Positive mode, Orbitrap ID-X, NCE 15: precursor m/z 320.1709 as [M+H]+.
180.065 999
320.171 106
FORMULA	C15H21N5O3
FRAGMENTS	180.065 C9H10NO3+
SMILES	COc1cn(CC(=O)Nc2n[nH]c(CC(C)C)n2)c(C)cc1=O
